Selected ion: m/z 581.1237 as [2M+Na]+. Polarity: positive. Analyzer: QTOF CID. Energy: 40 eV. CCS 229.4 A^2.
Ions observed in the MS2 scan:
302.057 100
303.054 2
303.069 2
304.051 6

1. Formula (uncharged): C12H13N3O3S
